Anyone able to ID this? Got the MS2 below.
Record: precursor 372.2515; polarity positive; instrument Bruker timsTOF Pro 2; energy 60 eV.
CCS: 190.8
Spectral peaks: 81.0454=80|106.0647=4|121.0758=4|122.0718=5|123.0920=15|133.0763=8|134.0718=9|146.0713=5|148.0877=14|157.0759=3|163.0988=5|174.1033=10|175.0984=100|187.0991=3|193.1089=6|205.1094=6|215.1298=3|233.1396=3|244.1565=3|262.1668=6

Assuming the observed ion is [M+H]+, M is 372.2515 - 1.0073 = 371.2442 Da.
Searched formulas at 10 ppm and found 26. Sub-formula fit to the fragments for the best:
C16H30FN7O2 -0.7 ppm, 96%
C19H29N7O +2.3 ppm, 100%
C23H33NO3 -4.9 ppm, 59%
C18H33N3O5 +5.9 ppm, 78%
C19H34FN3OS +9.6 ppm, 88%
Since C19H29N7O explains more fragment intensity than any rival, it was chosen (+2.3 ppm, RDBE 9).
Observed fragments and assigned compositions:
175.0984 C9H11N4+, loss of C10H19N3O
174.1033 C10H12N3+, loss of C9H18N4O
148.0877 C8H10N3+, loss of C11H20N4O
134.0718 C7H8N3+, loss of C12H22N4O
133.0763 C8H9N2+, loss of C11H21N5O
123.0920 C7H11N2+, loss of C12H19N5O
81.0454 C4H5N2+, loss of C15H25N5O
Each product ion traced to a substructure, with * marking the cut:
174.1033 *c1nc(C)c(C)c(N2CCC(*)C2)n1
123.0920 *Cc1nccn1C(C)C
81.0454 *Cc1nccn1*
These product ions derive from CNC(=O)c1nc(C)c(C)c(N2CCC(NCc3nccn3C(C)C)C2)n1, molecular formula C19H29N7O.
